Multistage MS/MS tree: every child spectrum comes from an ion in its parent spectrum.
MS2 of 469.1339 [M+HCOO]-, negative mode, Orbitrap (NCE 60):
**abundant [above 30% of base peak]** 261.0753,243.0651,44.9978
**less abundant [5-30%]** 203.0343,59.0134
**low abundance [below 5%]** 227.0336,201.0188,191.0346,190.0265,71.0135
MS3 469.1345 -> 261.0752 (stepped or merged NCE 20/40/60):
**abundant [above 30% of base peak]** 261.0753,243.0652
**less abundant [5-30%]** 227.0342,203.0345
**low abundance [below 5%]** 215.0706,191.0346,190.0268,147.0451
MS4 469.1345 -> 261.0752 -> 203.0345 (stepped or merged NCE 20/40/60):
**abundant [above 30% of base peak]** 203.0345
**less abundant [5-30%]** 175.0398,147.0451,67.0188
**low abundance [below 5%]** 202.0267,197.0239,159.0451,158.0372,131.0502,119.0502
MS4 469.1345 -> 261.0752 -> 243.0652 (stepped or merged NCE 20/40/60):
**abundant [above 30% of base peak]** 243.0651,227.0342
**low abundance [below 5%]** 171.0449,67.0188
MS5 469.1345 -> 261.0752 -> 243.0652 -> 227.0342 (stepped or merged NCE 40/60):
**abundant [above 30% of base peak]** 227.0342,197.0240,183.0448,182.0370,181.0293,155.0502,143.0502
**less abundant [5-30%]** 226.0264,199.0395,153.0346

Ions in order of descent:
C21H25O12- -(C7H12O7)-> C14H13O5- -(C3H6O)-> C11H7O4-
C21H25O12- -(C7H12O7)-> C14H13O5- -(H2O)-> C14H11O4- -(CH4)-> C13H7O4-
Formula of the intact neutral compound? C20H24O10. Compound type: Phenylpropanoids and polyketides > Coumarins and derivatives > Coumarin glycosides. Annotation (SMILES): CC(C)(O)C1Cc2cc3ccc(=O)oc3c(OC3OC(CO)C(O)C(O)C3O)c2O1. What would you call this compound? Rutarin.
